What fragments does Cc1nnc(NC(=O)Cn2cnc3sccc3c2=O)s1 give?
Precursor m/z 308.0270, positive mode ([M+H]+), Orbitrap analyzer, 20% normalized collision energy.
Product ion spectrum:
# over 30%
193.007
# 5 to 30%
116.027 / 183.022
# up to 5%
165.012
